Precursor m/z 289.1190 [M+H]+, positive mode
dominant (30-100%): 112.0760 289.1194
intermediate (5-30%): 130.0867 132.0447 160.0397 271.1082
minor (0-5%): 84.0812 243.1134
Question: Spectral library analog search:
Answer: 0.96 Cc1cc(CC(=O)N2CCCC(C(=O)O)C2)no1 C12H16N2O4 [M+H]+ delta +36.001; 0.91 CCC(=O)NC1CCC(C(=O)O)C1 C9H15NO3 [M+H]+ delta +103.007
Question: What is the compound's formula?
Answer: C15H16N2O4
Question: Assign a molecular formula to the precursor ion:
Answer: C15H17N2O4+
Question: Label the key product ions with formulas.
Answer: 271.1082 C15H15N2O3+; 160.0397 C9H6NO2+; 112.0760 C6H10NO+
Question: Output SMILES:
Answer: C1CCC(C(=O)O)CN1C(=O)Cc1noc2ccccc12
Question: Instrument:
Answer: Bruker timsTOF Pro 2
Question: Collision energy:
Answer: 20 eV
Question: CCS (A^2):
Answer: 162.2
